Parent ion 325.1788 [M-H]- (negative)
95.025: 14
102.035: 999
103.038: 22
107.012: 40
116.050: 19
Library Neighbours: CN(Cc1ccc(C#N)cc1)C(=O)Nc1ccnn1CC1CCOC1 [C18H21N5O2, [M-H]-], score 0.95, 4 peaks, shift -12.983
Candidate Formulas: C17H22N6O (+1.7 ppm), C19H28F2S (-5.8 ppm), C14H28F2N2O2S (+6.5 ppm); 33 CHNOPSFCl formulas within 10 ppm
Formula: C17H22N6O
Smiles: CN(C)CCN(Cc1ccc(C#N)cc1)C(=O)Nc1cnn(C)c1
Instrument: Bruker timsTOF Pro 2
Collision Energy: 60 eV
Ccs: 187.8
